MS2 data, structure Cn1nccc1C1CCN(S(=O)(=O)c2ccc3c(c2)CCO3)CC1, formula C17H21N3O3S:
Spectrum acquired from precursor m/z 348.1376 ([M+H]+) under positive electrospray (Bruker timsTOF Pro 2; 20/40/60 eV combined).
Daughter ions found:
**s, over 30%** 119.050,135.044,183.012,348.138
**m, 5 to 30%** 91.055,109.076,123.092
Ion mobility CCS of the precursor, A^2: 187.7
